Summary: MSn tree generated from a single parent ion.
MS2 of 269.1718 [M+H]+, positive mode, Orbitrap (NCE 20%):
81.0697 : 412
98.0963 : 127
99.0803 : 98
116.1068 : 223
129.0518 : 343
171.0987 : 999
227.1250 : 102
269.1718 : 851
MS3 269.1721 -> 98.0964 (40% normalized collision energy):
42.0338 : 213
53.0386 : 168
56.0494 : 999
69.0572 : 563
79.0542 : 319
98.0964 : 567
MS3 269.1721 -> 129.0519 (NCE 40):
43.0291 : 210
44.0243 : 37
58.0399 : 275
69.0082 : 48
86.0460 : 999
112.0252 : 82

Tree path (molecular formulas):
C11H21N6O2+ -(C5H9N5O2)-> C6H12N+
C11H21N6O2+ -(C9H16O)-> C2H5N6O+
{"formula": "C11H20N6O2", "smiles": "CCC1OCCC1NC(=O)Nc1nnn(C(C)C)n1", "name": "rac-3-[(2R,3S)-2-ethyloxolan-3-yl]-1-[2-(propan-2-yl)-2H-1,2,3,4-tetrazol-5-yl]urea"}
